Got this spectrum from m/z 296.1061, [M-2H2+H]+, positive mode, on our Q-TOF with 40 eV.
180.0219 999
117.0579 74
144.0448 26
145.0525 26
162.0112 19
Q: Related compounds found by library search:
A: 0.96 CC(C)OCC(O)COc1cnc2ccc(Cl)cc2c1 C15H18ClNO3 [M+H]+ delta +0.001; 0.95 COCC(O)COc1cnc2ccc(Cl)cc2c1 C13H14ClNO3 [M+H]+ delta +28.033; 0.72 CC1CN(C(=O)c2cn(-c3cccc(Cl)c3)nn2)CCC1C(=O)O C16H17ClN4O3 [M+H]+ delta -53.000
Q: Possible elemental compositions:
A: C13H21N3O3S (-0.8 ppm), C13H24ClF2NS (+5.1 ppm), C11H26NO4PS (-6.3 ppm), C12H26ClNO3S (-6.9 ppm), C8H19ClFN7O2 (+9.5 ppm); 31 CHNOPSFCl formulas within 10 ppm
Q: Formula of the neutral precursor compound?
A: C13H21N3O3S
Q: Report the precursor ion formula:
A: C13H18N3O3S+
Q: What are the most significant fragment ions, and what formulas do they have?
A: 180.0219 C7H6N3OS+
Q: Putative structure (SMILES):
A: N(CC1CCC(CO)O1)C(=O)N(C)Cc1cnc(C)s1
Q: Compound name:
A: 1-{[(2R,5S)-5-(hydroxymethyl)oxolan-2-yl]methyl}-3-methyl-3-[(2-methyl-1,3-thiazol-5-yl)methyl]urea
